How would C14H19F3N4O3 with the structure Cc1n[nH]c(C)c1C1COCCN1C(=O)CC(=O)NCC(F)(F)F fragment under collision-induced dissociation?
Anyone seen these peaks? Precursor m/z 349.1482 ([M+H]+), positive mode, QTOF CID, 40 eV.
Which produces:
strong (>30%): 112.0398 [C5H6NO2+] 139.0872 211.0696 [C7H10F3N2O2+]
medium (5-30%): 84.0451 [C4H6NO+] 86.0608 [C4H8NO+] 97.0764 [C5H9N2+] 154.0502 [C7H8NO3+] 167.0429 [C5H6F3N2O+] 193.0588 [C7H8F3N2O+]
weak (<5%): 110.0844 [C6H10N2+] 182.1299
